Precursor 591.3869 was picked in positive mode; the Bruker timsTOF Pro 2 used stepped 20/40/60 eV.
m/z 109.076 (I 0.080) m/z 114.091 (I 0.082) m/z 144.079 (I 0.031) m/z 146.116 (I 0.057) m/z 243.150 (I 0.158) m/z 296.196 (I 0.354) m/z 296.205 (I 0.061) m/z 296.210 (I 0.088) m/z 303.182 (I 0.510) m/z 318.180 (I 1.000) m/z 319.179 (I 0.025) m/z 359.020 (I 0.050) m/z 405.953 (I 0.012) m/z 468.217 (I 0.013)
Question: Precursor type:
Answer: [2M+H]+
Question: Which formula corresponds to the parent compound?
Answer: C15H25N3O3
Question: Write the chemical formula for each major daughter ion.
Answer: 296.196 C15H26N3O3+, 146.116 C7H16NO2+, 114.091 C6H12NO+, 109.076 C6H9N2+
Question: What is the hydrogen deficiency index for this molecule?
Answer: 5
Question: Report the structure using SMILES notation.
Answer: COCC1CC(OC)CN1C(=O)CCc1c(C)n[nH]c1C
